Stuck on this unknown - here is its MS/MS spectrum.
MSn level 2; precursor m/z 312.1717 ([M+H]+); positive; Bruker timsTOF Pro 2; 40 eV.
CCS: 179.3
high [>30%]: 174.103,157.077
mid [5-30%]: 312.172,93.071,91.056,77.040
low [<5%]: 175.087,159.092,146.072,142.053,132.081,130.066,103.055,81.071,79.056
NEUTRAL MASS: 311.1634
PRECURSOR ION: C18H22N3O2+
FRAGMENTS: 174.103 C10H12N3+; 91.056 C7H7+; 77.040 C6H5+
FORMULA: C18H21N3O2
RDBE: 10
GROUPS: pyridine
SMILES: c1cc2c(c(-c3noc(C4CC45CCOCC5)n3)n1)CCCC2
